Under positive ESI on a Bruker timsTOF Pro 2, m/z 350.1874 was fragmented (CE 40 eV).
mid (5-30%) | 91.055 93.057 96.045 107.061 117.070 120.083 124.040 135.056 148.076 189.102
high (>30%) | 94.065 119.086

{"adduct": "[M+H]+", "formula": "C21H23N3O2", "smiles": "CCc1ccc(CN(Cc2cccnc2)C(=O)c2oc(C)nc2C)cc1", "name": "N-[(4-ethylphenyl)methyl]-2,4-dimethyl-N-[(pyridin-3-yl)methyl]-1,3-oxazole-5-carboxamide"}
